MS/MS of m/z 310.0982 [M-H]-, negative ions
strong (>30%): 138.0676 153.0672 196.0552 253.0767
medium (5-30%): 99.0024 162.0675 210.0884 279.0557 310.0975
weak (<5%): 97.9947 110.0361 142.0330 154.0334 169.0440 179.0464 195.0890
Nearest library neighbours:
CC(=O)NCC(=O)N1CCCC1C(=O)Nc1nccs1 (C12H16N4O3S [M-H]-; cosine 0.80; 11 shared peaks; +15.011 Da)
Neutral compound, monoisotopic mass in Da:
311.1052
Suggest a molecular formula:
C12H17N5O3S
Elemental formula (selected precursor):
C12H16N5O3S-
Structure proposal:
CNC(=O)NCC(=O)N1CCCC1C(=O)Nc1nccs1
Compound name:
1-{2-[(methylcarbamoyl)amino]acetyl}-N-(1,3-thiazol-2-yl)pyrrolidine-2-carboxamide
Which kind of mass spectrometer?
Bruker timsTOF Pro 2
Which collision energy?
20/40/60 eV combined
Collision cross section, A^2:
168.6
